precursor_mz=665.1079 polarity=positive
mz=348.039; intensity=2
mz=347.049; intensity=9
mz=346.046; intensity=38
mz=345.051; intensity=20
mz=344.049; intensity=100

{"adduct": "[2M+Na]+", "neutral_mass": "321.0590", "formula": "C16H16ClNO2S", "instrument": "Bruker timsTOF Pro 2", "collision_energy": "20/40/60 eV combined", "ccs": "247.7"}
